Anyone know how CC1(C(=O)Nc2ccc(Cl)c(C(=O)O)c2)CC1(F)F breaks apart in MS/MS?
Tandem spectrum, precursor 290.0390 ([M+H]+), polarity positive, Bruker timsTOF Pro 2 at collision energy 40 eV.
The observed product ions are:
91.035, 20; 99.000, 73; 141.056, 14; 142.065, 13; 143.073, 14; 154.990, 66; 161.064, 27; 162.072, 52; 176.027, 14; 178.042, 34; 182.001, 39; 192.047, 21; 194.037, 16; 196.033, 30; 206.062, 100; 222.032, 89
CCS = 163.8
